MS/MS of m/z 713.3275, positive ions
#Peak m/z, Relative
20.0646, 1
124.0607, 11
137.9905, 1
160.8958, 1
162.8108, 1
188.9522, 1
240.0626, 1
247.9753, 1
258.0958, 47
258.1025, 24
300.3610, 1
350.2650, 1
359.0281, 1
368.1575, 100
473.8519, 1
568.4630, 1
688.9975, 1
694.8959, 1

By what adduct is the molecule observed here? [2M+Na]+. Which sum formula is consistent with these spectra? C18H23N3O4. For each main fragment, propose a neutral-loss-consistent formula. 368.1575 C18H23N3NaO4+. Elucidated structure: CCNC(=O)CNC(=O)Cc1ccc(OCc2c(C)noc2C)cc1. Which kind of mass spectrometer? Bruker timsTOF Pro 2. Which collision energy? 60 eV. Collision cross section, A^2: 250.5.
